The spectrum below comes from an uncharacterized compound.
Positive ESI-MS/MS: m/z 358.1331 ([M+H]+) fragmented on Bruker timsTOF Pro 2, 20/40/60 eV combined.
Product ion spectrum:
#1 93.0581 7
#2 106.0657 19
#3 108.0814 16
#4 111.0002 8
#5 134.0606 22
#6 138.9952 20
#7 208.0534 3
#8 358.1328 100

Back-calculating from [M+H]+, 358.1331 - 1.0073 yields a neutral mass of 357.1258 Da.
Of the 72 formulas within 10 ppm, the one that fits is C19H20ClN3O2 (+4.0 ppm, RDBE 11).
What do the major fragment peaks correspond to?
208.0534 C11H11ClNO+, loss of C8H10N2O
138.9952 C7H4ClO+, loss of C12H17N3O
134.0606 C8H8NO+, loss of C11H13ClN2O
111.0002 C6H4Cl+, loss of C13H17N3O2
108.0814 C7H10N+, loss of C12H11ClN2O2
106.0657 C7H8N+, loss of C12H13ClN2O2
93.0581 C6H7N+, loss of C13H14ClN2O2
Product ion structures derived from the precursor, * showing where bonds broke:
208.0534 *CCN(CC*)C(=O)c1cccc(Cl)c1
138.9952 *C(=O)c1cccc(Cl)c1
134.0606 *C(=O)c1ccncc1CC
111.0002 *c1cccc(Cl)c1
Output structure CCc1cnccc1C(=O)N1CCN(C(=O)c2cccc(Cl)c2)CC1, formula C19H20ClN3O2.
